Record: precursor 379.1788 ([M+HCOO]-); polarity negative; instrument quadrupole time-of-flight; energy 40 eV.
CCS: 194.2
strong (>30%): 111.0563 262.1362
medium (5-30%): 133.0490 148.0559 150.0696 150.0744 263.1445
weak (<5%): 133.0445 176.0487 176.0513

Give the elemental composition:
C17H23FN4O2
Give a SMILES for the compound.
CCNC(=O)N1CCC(NC(=O)NC2CCc3ccc(F)cc32)C1
